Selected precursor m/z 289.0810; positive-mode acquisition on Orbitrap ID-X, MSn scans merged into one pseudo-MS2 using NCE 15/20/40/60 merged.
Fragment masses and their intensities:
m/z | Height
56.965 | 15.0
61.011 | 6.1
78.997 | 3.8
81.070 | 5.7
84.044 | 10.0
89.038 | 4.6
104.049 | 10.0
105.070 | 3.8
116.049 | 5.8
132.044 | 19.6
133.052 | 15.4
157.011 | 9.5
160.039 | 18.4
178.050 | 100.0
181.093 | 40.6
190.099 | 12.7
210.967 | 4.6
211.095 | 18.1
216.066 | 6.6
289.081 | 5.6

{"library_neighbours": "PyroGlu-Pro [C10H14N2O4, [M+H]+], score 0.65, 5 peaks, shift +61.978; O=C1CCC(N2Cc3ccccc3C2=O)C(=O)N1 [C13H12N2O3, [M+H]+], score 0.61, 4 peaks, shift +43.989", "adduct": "[M+H]+", "neutral_mass": "288.0746", "formula": "C14H12N2O5", "rdbe": "10", "groups": "carboxylic acid, lactam, imide, benzene ring", "smiles": "O=C1CCC(N2Cc3ccc(C(=O)O)cc3C2=O)C(=O)N1"}
